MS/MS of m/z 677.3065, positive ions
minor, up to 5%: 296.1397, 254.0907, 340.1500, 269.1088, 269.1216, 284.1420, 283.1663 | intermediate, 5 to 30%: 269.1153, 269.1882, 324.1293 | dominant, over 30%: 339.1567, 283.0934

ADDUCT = [2M+H]+
FORMULA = C17H18N6O2
FRAGMENTS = 339.1567 C17H19N6O2+; 283.0934 C13H11N6O2+; 269.1153 C13H13N6O+
SMILES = CN1C(=O)C(C)(C)COc2ccc(Nc3ncnc4[nH]ncc34)cc21
INSTRUMENT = Bruker timsTOF Pro 2
COLLISION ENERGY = 60 eV
CCS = 242.3
